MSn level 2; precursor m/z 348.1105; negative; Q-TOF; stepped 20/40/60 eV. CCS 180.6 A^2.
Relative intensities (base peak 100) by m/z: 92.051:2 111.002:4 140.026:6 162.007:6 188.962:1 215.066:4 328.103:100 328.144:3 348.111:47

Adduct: [M-H]-
Neutral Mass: 349.1169
Neutral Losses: FH (hydrogen fluoride) to 328.103
Formula: C15H19ClF3N3O
Rdbe: 6
Groups: tertiary amine; urea; benzene ring; pyrrolidine; trifluoromethyl; aryl chloride
Smiles: O=C(NCc1ccc(Cl)cc1)NCC1CCN(CC(F)(F)F)C1
